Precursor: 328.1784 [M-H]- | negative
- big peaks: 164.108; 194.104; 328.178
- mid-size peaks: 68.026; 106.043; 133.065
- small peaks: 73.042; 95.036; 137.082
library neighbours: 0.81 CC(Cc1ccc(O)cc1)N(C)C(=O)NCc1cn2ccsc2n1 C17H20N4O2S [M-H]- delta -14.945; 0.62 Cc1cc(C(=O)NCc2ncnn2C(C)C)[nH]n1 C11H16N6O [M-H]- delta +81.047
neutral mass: 329.1852
formula: C17H23N5O2
precursor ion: C17H22N5O2-
fragments: 194.104 C8H12N5O-; 164.108 C10H14NO-; 133.065 C9H9O-
smiles: CC(Cc1ccc(O)cc1)N(C)C(=O)NC1CCCn2ncnc21
name: 1-[1-(4-hydroxyphenyl)propan-2-yl]-1-methyl-3-{5H,6H,7H,8H-[1,2,4]triazolo[1,5-a]pyridin-8-yl}urea
instrument: Bruker timsTOF Pro 2
collision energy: 20/40/60 eV combined
ccs: 177.2
